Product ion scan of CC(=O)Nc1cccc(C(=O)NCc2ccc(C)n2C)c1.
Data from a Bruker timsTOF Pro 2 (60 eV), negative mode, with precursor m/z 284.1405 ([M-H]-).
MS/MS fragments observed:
```
92.0512 [100] = C6H6N-
94.0663 [8] = C6H8N-
133.0550 [24] = C8H7NO-
145.0405 [12] = C8H5N2O-
159.0548 [10] = C9H7N2O-
```
CCS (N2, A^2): 172.3
